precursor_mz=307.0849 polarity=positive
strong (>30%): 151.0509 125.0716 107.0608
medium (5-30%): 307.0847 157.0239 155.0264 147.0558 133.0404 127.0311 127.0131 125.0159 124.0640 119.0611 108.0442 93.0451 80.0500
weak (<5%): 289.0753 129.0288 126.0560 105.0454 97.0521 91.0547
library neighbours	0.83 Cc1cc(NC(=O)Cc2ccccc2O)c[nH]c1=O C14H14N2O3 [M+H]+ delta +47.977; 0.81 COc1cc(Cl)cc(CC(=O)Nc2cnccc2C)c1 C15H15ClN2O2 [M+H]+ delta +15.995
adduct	[M+H]+
formula	C15H15ClN2O3
fragments	155.0264 C8H8ClO+; 151.0509 C7H7N2O2+; 133.0404 C7H5N2O+; 125.0716 C6H9N2O+; 125.0159 C7H6Cl+; 124.0640 C6H8N2O+; 119.0611 C7H7N2+; 107.0608 C6H7N2+
groups	amide, methoxy, benzene ring, pyridine, aryl chloride
smiles	COc1cccc(Cl)c1CC(=O)Nc1c[nH]c(=O)c(C)c1
name	2-(2-chloro-6-methoxyphenyl)-N-(5-methyl-6-oxo-1,6-dihydropyridin-3-yl)acetamide
instrument	Bruker timsTOF Pro 2
collision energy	40 eV
ccs	173.3
